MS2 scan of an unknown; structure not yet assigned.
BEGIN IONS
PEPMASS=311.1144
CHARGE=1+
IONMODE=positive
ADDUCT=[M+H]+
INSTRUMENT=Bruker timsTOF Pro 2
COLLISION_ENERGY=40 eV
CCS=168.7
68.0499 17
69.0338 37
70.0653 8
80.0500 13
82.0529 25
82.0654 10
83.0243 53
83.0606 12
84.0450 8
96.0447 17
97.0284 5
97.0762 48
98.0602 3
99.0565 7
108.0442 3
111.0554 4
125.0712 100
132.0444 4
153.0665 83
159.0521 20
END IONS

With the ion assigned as [M+H]+, the free molecule has mass 311.1144 - 1.0073 = 310.1071.
10 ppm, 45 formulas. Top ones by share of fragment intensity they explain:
C16H14N4O3 +1.7 ppm, 99%
C13H15FN4O4 -2.0 ppm, 99%
C14H19N2O4P -3.6 ppm, 94%
C10H16F2N4O5 -5.7 ppm, 98%
C13H18N4O3S -9.2 ppm, 99%
Rather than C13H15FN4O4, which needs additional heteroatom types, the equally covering C16H14N4O3 is selected (+1.7 ppm, RDBE 12).
Formulas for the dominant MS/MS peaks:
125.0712 C6H9N2O+, loss of C10H6N2O2
99.0565 C4H7N2O+, loss of C12H8N2O2
97.0762 C5H9N2+, loss of C11H6N2O3
96.0447 C5H6NO+, loss of C11H9N3O2
83.0606 C4H7N2+, loss of C12H8N2O3
83.0243 C3H3N2O+, loss of C13H12N2O2
82.0529 C4H6N2+, loss of C12H9N2O3
Fragment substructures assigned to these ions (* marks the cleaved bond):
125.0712 *CCCc1nc(C)no1
99.0565 *Cc1nc(C)no1
83.0243 *c1nc(C)no1
With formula C16H14N4O3, the structure that explains the spectrum is Cc1noc(CCCc2nc(-c3cc4ccccc4o3)no2)n1.
